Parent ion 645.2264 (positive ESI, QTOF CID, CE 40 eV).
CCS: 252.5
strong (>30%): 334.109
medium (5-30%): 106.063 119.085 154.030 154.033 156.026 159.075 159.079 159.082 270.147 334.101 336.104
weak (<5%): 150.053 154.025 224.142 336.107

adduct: [2M+Na]+
formula: C15H21NO4S
fragments: 334.109 C15H21NNaO4S+; 154.030 C5H9NNaOS+; 150.053 C6H9NNaO2+; 119.085 C9H11+; 106.063 C5H9NNa+
groups: carboxylic acid; sulfonamide; benzene ring
smiles: CCc1ccc(CS(=O)(=O)N(CC(=O)O)C2CCC2)cc1
